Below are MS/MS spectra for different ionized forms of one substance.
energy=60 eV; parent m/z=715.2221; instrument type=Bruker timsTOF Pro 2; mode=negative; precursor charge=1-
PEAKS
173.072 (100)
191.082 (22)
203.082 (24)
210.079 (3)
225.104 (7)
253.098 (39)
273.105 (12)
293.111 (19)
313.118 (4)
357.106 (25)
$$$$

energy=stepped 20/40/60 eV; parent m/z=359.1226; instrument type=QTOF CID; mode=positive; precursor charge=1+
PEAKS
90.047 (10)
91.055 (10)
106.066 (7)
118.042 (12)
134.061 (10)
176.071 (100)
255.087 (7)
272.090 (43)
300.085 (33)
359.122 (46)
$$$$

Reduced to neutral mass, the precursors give 358.1147 from 715.2221 as [2M-H]-; 358.1153 from 359.1226 as [M+H]+.
Determine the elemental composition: C16H17F3N2O4. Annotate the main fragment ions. from the [M+H]+ precursor, 300.085 C14H13F3NO3+; 272.090 C13H13F3NO2+; 118.042 C8H6O+; 91.055 C7H7+. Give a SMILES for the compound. CC(=O)NCc1ccc(C(=O)N2CC(C(=O)O)C(C(F)(F)F)C2)cc1.
